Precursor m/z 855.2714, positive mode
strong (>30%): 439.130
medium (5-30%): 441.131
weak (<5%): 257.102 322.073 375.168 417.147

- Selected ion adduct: [2M+Na]+
- MolecularFormula: C21H24N2O5S
- Peak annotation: 439.130 C21H24N2NaO5S+
- Substructures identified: ester, amide, aniline nitrogen, sulfonamide, benzene ring
- Can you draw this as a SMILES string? CC(C)CNC(=O)COC(=O)c1cccc(S(=O)(=O)N2CCc3ccccc32)c1
- Instrument: Bruker timsTOF Pro 2
- Which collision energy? stepped 20/40/60 eV
- Collision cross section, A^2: 283.8
